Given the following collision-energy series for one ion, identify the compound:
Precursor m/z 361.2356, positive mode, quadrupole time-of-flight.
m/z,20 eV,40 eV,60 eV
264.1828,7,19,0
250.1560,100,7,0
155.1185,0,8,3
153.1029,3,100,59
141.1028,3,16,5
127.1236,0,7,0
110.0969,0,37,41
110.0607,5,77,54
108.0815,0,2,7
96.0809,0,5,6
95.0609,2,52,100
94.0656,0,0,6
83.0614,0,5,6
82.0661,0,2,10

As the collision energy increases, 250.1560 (C13H20N3O2+) gives way to 95.0609 (C5H7N2+) as the dominant ion.
adduct: [M+H]+
formula: C18H28N6O2
smiles: Cc1nc(CN2CCC(CNC(=O)NCc3cnn(C)c3)CC2)oc1C
name: 1-({1-[(4,5-dimethyl-1,3-oxazol-2-yl)methyl]piperidin-4-yl}methyl)-3-[(1-methyl-1H-pyrazol-4-yl)methyl]urea
